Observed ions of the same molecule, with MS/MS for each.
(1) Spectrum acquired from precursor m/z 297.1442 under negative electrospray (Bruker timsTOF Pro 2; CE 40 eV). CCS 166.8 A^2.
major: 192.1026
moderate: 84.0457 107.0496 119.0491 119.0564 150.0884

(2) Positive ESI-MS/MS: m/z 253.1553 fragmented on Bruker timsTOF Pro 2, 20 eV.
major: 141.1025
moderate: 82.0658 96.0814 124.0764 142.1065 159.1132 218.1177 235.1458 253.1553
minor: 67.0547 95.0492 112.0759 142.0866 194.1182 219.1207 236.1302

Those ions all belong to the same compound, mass 252.1460 from 297.1442 as [M+HCOO]-; 252.1480 from 253.1553 as [M+H]+.
Question: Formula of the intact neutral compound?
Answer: C13H20N2O3
Question: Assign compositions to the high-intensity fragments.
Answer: from the [M+H]+ precursor, 218.1177 C13H16NO2+; 159.1132 C7H15N2O2+; 141.1025 C7H13N2O+; 124.0764 C7H10NO+; 96.0814 C6H10N+
Question: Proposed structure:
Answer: NC(=O)CC1(O)CCCN(C(=O)C2CC=CC2)C1
